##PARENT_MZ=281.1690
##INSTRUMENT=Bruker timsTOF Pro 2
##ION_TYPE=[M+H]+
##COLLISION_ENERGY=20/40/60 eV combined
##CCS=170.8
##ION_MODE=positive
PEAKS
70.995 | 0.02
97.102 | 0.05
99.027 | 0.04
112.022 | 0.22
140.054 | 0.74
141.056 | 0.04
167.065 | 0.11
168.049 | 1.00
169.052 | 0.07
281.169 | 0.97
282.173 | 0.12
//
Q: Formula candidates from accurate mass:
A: C15H24N2OS (+2.8 ppm), C20H21F (-3.6 ppm), C14H29ClOS (-3.7 ppm), C13H26FO3P (+4.9 ppm), C7H21ClN10 (-7.8 ppm); 16 CHNOPSFCl formulas within 10 ppm
Q: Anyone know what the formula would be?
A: C15H24N2OS
Q: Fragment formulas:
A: 168.049 C8H10NOS+; 140.054 C7H10NS+; 112.022 C5H6NS+
Q: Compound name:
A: N-(2,2-dimethylcyclopentyl)-4-(2-methyl-1,3-thiazol-4-yl)butanamide
Q: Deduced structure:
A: Cc1nc(CCCC(=O)NC2CCCC2(C)C)cs1
